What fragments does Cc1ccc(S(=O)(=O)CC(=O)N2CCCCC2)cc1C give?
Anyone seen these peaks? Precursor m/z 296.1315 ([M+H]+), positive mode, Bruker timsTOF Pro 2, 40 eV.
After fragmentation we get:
{"peaks": [[86.096,1.000,"C5H12N+"],[105.070,0.998,"C8H9+"],[153.038,0.194,"C8H9OS+"],[84.081,0.192,"C5H10N+"],[112.076,0.191,"C6H10NO+"],[70.065,0.164,"C4H8N+"],[127.100,0.161,"C7H13NO+"],[169.032,0.106,"C8H9O2S+"]]}
CCS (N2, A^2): 168.8
